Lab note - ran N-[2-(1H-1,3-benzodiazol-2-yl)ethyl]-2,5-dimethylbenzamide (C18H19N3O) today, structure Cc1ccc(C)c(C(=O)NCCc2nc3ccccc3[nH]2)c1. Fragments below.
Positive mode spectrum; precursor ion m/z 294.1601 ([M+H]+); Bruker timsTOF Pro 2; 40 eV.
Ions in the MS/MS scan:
133.065 100
105.070 99
145.076 93
79.054 10
77.039 8
103.055 7
92.050 4
